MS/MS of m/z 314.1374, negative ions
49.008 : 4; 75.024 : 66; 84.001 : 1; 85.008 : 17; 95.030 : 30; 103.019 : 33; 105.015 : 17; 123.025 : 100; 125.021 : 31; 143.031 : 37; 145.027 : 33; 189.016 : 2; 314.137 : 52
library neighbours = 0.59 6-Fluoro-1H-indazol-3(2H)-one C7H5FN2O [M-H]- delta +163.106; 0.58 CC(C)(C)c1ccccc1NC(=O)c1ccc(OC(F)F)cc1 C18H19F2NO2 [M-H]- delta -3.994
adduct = [M-H]-
formula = C16H20F3NO2
precursor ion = C16H19F3NO2-
smiles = CC(C)(NC(=O)c1ccc(C(F)F)c(F)c1)C1CCOCC1
instrument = Orbitrap ID-X, MSn scans merged into one pseudo-MS2
collision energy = merged NCE 20/40/45/60
